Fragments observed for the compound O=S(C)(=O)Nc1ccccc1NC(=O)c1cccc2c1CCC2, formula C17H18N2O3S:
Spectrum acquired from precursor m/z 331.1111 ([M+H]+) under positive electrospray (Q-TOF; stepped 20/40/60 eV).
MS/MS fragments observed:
(145.0655 1.00) C10H9O+;(117.0704 0.37) C9H9+
(115.0547 0.26) C9H7+;(91.0548 0.10) C7H7+
CCS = 174.3
